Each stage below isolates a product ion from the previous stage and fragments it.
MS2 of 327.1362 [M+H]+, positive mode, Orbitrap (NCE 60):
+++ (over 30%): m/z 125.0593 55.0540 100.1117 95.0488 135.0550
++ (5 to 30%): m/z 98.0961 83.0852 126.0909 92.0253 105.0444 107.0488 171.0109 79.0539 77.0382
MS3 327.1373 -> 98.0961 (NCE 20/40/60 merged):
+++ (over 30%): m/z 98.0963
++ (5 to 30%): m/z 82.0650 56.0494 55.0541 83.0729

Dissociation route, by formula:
C15H23N2O4S+ -(C9H11NO4S)-> C6H12N+
{"formula": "C15H22N2O4S", "smiles": "COc1cccc(S(=O)(=O)NCC(=O)N2CCCCCC2)c1"}
